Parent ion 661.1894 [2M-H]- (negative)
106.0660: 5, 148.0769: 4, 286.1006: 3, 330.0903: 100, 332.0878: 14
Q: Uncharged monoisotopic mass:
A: 331.0975
Q: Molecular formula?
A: C18H18ClNO3
Q: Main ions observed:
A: 330.0903 C18H17ClNO3-; 148.0769 C9H10NO-; 106.0660 C7H8N-
Q: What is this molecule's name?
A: 3-[3-(3-chloro-4-methylphenyl)propanamido]-4-methylbenzoic acid
Q: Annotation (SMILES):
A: Cc1ccc(CCC(=O)Nc2cc(C(=O)O)ccc2C)cc1Cl
Q: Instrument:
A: Bruker timsTOF Pro 2
Q: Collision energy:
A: stepped 20/40/60 eV
Q: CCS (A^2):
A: 251.0
